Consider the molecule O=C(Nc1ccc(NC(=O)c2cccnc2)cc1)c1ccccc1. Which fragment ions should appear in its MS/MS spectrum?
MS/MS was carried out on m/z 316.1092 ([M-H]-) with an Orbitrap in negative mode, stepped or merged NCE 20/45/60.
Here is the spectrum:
MZ|Rel. Int.|ion
41.9980|5|CNO-
133.0400|3|C7H5N2O-
159.0192|12|C8H3N2O2-
194.0603|7|C13H8NO-
211.0743|4|C12H9N3O-
237.0662|48|C14H9N2O2-
238.0614|3|C13H8N3O2-
316.1090|100|C19H14N3O2-
